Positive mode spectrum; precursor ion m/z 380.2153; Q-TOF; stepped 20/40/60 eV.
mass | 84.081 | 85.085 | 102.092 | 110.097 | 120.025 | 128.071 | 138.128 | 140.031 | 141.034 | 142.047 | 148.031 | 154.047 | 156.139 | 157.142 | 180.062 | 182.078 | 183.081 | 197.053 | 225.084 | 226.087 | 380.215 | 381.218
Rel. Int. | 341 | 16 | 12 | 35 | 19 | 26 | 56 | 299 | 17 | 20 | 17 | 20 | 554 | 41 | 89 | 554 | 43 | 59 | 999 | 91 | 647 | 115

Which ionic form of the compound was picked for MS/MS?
[M+H]+
Determine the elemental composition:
C20H27F2N3O2
Assigned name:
3-cyclobutoxy-N-[1-(2,6-difluorophenyl)pyrrolidin-3-yl]piperidine-1-carboxamide
What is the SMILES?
O=C(NC1CCN(c2c(F)cccc2F)C1)N1CCCC(OC2CCC2)C1
